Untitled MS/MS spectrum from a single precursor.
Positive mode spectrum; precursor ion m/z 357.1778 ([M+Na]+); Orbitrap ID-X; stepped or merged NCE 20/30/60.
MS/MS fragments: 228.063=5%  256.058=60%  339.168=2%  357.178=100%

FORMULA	C18H26N2O4
SMILES	CCCN(CCC)C(=O)C(CCC(=O)O)NC(=O)c1ccccc1
NAME	proglumide
